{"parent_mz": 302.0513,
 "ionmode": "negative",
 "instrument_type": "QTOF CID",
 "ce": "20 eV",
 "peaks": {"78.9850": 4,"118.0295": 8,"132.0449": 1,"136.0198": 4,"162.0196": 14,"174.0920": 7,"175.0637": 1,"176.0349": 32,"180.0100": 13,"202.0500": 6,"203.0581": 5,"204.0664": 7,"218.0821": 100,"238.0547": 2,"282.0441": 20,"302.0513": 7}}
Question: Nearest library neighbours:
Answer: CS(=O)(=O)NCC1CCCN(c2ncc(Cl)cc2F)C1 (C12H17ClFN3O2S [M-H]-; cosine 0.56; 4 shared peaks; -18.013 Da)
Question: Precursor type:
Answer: [M-H]-
Question: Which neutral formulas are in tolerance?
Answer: C11H12F2N3O3P (+0.5 ppm), C12H14FNO5S (+3.0 ppm), C9H19Cl2N3O2S (+3.5 ppm); 50 CHNOPSFCl formulas within 10 ppm
Question: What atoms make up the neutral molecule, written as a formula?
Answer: C12H14FNO5S
Question: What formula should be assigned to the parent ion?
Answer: C12H13FNO5S-
Question: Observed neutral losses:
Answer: FH (hydrogen fluoride) to 282.0441
Question: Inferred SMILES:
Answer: CC(C)(C(=O)Nc1cc(C(=O)O)ccc1F)S(C)(=O)=O
